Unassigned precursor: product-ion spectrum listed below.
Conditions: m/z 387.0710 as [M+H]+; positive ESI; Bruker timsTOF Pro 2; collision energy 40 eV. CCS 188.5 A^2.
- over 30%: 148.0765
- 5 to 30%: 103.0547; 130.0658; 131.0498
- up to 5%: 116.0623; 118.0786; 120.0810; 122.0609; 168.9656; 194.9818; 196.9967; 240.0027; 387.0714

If [M+H]+ is correct, the neutral compound is 387.0710 - 1.0073 = 386.0637 Da.
Elemental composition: C19H19BrN2O2, +1.9 ppm, RDBE 11.
Formulas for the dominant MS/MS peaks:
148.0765 C9H10NO+, loss of C10H10BrNO
131.0498 C9H7O+, loss of C10H13BrN2O
130.0658 C9H8N+, loss of C10H12BrNO2
Fragment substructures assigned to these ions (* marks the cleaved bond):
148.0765 *C1CCCc2[nH]c(=O)ccc21
The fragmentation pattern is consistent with O=C(NC1CCCc2[nH]c(=O)ccc21)C1(c2cccc(Br)c2)CC1, formula C19H19BrN2O2.
